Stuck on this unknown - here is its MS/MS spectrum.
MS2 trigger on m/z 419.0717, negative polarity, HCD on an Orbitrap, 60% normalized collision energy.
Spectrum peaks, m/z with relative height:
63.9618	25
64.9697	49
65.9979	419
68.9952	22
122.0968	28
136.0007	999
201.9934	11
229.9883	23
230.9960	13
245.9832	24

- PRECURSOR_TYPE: [M-H]-
- Which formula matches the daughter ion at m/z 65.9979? C3NO-
- Which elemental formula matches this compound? C17H19F3N2O3S2
- RDBE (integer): 8
- Title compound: N-[2-(CYCLOHEX-1-EN-1-YL)ETHYL]-2-METHYL-5-[5-(TRIFLUOROMETHYL)-1,2-OXAZOL-3-YL]THIOPHENE-3-SULFONAMIDE
- Structure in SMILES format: C1CCC=C(CCNS(=O)(=O)c2cc(-c3cc(C(F)(F)F)on3)sc2C)C1
